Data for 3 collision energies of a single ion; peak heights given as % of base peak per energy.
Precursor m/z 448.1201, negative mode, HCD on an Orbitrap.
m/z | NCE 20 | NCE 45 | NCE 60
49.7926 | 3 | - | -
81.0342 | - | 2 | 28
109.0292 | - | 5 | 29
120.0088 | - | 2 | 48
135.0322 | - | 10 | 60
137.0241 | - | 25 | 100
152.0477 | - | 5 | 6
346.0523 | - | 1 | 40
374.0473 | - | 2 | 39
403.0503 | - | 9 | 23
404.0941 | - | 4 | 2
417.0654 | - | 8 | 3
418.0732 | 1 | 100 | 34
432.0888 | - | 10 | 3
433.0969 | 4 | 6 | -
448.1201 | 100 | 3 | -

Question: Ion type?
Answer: [M-H]-
Question: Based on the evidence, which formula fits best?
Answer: C25H20FNO6
Question: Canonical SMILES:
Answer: COc1cc(C(=O)Nc2ccc3oc(-c4ccccc4F)cc(=O)c3c2)cc(OC)c1OC
